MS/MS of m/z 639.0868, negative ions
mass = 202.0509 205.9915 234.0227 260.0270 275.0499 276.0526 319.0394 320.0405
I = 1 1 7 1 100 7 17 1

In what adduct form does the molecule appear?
[2M-H]-
What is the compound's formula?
C14H12N2O5S
What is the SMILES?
O=C(NCc1nc(C(=O)O)cs1)c1ccc2c(c1)OCCO2
MS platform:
Bruker timsTOF Pro 2
Which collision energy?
40 eV
Collision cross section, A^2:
234.7
